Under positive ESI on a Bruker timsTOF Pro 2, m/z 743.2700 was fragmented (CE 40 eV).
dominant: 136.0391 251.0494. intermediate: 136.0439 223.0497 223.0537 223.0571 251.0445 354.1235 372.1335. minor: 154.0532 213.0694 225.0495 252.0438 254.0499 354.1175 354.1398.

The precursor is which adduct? [2M+H]+. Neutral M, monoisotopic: 371.1304. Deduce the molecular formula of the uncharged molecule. C19H21N3O3S. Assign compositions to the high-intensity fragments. 223.0537 C10H11N2O2S+, 213.0694 C9H13N2O2S+, 136.0391 C7H6NO2+. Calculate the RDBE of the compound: 11. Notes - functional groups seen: amide, thioether, benzene ring, pyridine. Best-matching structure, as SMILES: Cc1ccc(C(=O)N2CSCC2C(=O)Nc2ccc(C)c(C)c2)c(=O)[nH]1. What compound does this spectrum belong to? N-(3,4-dimethylphenyl)-3-(6-methyl-2-oxo-1,2-dihydropyridine-3-carbonyl)-1,3-thiazolidine-4-carboxamide.
